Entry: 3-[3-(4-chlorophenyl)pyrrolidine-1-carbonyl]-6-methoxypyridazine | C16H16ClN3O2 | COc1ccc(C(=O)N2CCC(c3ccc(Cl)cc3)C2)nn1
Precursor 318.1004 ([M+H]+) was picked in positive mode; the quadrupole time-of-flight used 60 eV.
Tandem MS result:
strong, over 30%: [81.045	82.029	94.017	109.041	125.016	128.063	129.071	130.078]
medium, 5 to 30%: [83.025	94.005	115.055	127.055	137.036]
weak, up to 5%: [67.007	89.039	93.009	99.001	102.045	165.048]
CCS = 176.1
